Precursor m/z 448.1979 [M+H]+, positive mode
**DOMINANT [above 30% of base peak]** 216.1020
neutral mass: 447.1907
candidate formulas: C24H25N5O4 (-0.1 ppm), C18H31Cl2N7O2 (-2.2 ppm), C24H28ClF2N3O (+3.9 ppm), C15H33N3O10S (+4.4 ppm); 77 CHNOPSFCl formulas within 5 ppm
formula: C24H25N5O4
fragments: 216.1020 C13H14NO2+
rdbe: 15
smiles: CCOc1ccc(-c2nc(Cn3nnc(C(=O)Nc4ccccc4OC)c3C)c(C)o2)cc1
instrument: Orbitrap ID-X
collision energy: NCE 20
